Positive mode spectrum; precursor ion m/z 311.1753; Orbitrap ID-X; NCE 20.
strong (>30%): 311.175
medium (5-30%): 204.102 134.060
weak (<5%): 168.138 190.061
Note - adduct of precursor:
[M+H]+
Candidate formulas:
C19H22N2O2 (-0.3 ppm), C11H24ClFN6O (-1.3 ppm), C14H25F3N2S (-3.3 ppm), C12H19FN8O (+4.6 ppm); 13 CHNOPSFCl formulas within 5 ppm
Best-fit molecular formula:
C19H22N2O2
Putative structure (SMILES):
CN(C(=O)c1ccc(NC(=O)C(C)(C)C)cc1)c1ccccc1
